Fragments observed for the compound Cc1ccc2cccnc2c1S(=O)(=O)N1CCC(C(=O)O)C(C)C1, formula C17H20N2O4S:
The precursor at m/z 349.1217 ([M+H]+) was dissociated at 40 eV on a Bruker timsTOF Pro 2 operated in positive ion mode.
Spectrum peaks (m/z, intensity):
96.082 = 3 C6H10N+
115.055 = 4
126.092 = 3 C7H12NO+
141.058 = 4
142.066 = 100 C10H8N+
144.102 = 3 C7H14NO2+
158.061 = 18
190.033 = 4 C10H8NOS+
206.028 = 27 C10H8NO2S+
349.123 = 5 C17H21N2O4S+
CCS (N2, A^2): 175.6
